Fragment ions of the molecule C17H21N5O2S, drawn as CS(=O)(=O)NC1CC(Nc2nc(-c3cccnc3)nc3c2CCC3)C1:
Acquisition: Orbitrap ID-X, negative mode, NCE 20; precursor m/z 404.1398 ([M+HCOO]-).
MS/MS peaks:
strong (>30%): 211.0984 358.1341
medium (5-30%): 93.9964 146.0277
